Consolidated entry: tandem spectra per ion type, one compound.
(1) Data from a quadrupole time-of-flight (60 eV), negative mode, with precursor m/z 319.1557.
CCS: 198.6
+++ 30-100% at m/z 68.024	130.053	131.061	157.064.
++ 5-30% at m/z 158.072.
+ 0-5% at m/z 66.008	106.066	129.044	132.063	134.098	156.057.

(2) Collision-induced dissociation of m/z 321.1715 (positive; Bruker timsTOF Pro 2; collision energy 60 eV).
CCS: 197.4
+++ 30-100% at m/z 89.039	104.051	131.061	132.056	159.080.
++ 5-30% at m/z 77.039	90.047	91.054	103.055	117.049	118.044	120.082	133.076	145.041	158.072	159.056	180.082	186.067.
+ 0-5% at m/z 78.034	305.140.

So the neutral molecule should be 320.1630 from 319.1557 as [M-H]-, 320.1642 from 321.1715 as [M+H]+.
So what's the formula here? C19H20N4O
Fragmentation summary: from the [M+H]+ precursor, 158.072 C9H8N3+, 120.082 C8H10N+, 104.051 C7H6N+, 90.047 C7H6+, 89.039 C7H5+
Deduced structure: Cc1cc(-n2cncn2)ccc1C(=O)Nc1ccc(C(C)C)cc1
